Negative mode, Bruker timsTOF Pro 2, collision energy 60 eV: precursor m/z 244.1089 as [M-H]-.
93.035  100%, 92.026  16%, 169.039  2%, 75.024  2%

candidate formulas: C13H15N3O2 (-1.0 ppm), C5H17ClFN7O (-2.2 ppm), C10H16FN3O3 (-5.7 ppm), C11H20NO3P (-7.8 ppm); 11 CHNOPSFCl formulas within 10 ppm
formula: C13H15N3O2
rdbe: 8
smiles: c1ccc(C(=O)N(C)Cc2cnn(C)c2)c(O)c1
